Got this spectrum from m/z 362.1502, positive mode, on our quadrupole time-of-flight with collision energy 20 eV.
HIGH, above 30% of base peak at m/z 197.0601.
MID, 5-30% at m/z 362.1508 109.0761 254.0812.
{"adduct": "[M+H]+", "fragments": "254.0812 C15H12NO3+, 197.0601 C13H9O2+, 109.0761 C6H9N2+", "formula": "C21H19N3O3", "rdbe": "14", "smiles": "O=C(CNC(=O)c1ccc(Oc2ccccc2)cc1)NCc1ccncc1"}
